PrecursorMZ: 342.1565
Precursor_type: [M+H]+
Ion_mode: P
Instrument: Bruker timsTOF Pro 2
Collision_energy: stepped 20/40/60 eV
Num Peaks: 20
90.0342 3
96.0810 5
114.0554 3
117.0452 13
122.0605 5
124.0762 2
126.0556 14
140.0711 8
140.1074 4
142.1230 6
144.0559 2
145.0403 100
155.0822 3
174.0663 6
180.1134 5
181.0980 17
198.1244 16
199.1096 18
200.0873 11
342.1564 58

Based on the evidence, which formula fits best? C17H19N5O3. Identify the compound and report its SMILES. c1(C(=O)N2CC(N3CC(C(=O)NC)CC3=O)C2)c[nH]c2cccnc12.
